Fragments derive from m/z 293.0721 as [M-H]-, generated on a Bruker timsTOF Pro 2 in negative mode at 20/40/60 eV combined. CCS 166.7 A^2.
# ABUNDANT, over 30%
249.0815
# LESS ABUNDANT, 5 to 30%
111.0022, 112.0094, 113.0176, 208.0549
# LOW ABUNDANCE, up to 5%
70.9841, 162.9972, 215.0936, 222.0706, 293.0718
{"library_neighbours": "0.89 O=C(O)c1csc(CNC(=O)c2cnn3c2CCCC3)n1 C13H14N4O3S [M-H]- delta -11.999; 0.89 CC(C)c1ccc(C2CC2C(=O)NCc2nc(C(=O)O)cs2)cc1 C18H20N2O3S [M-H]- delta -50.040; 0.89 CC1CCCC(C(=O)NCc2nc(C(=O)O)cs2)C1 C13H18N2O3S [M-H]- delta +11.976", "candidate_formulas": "C10H8F2N8O (+1.6 ppm), C7H9F3N8O2 (-2.3 ppm), C12H14N4O3S (+2.4 ppm), C10H16FN2O5P (+4.4 ppm); 48 CHNOPSFCl formulas within 10 ppm", "formula": "C12H14N4O3S", "smiles": "CCCn1cc(C(=O)NCc2nc(C(=O)O)cs2)cn1"}
